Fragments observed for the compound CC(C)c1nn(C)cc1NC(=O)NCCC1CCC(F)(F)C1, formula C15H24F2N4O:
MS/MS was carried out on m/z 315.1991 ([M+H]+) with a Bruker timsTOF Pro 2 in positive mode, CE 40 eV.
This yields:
81.0453/3|93.0705/3|96.0563/4|98.0717/3|109.0764/4|113.0766/8|123.0921/5|124.0509/99|130.1031/3|166.0980/100
Ion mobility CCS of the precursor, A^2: 181.6
